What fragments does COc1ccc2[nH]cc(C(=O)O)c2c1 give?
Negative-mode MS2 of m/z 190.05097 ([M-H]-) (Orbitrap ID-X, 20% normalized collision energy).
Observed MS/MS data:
131.03720 <100> C8H5NO-
146.06059 <76> C9H8NO-
175.02687 <34> C9H5NO3-
190.05035 <29> C10H8NO3-
